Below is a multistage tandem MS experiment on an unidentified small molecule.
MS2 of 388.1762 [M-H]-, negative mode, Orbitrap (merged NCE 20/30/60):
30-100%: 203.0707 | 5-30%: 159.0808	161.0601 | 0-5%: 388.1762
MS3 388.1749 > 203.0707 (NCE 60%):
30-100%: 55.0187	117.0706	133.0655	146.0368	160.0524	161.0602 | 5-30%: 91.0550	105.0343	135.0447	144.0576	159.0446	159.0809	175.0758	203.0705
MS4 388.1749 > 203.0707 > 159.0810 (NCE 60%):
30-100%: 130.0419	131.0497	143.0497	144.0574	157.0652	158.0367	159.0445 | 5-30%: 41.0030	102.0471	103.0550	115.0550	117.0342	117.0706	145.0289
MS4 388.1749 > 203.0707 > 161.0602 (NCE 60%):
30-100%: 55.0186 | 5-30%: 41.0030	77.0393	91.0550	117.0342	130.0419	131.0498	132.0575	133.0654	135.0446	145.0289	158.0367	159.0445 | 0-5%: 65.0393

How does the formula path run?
C21H26NO6- -(C9H15NO3)-> C12H11O3- -(CO2)-> C11H11O-
C21H26NO6- -(C9H15NO3)-> C12H11O3- -(C2H2O)-> C10H9O2-
- Predicted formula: C21H27NO6
- SMILES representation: O(c1ccc2c(C)c(C)c(=O)oc2c1C)C(C)C(=O)NC(CC(C)C)C(=O)O
